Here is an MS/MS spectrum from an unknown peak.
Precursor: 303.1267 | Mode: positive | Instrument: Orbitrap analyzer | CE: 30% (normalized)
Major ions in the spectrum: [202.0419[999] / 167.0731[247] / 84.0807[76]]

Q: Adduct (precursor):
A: [M+H]+
Q: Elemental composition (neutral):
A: C17H19ClN2O
Q: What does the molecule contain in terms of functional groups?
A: secondary amine; benzene ring; pyridine; piperidine; aryl chloride
Q: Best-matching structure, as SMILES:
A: N1CCC(OC(c2ccc(Cl)cc2)c2ccccn2)CC1
